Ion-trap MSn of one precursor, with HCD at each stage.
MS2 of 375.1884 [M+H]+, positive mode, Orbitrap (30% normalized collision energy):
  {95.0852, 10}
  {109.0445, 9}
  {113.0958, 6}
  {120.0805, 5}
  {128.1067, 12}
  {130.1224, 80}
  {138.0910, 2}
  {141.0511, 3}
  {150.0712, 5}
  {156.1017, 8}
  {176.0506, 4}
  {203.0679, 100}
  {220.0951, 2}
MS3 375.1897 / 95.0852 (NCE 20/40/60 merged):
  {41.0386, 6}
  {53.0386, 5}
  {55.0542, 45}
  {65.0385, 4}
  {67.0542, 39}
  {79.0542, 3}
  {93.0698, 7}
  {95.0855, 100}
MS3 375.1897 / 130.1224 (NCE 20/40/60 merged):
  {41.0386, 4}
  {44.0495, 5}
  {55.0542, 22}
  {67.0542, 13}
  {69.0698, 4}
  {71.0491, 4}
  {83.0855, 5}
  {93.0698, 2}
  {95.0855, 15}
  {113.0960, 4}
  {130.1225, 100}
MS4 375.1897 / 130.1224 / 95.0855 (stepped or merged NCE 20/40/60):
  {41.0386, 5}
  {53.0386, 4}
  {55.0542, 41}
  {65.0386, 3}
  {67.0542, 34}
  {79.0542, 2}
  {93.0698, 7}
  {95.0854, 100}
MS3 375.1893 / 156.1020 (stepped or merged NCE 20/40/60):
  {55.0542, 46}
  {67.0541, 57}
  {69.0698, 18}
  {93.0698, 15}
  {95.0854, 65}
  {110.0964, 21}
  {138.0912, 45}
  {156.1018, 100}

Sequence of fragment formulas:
C18H26F3N2O3+, minus C11H15F3N2O3 gives C7H11+
C18H26F3N2O3+, minus C11H10F3NO2 gives C7H16NO+, minus H5NO gives C7H11+
C18H26F3N2O3+, minus C10H12F3NO gives C8H14NO2+
FORMULA: C18H25F3N2O3
SMILES: CC(CC1CCOC1)NC(=O)NCc1ccc(COCC(F)(F)F)cc1
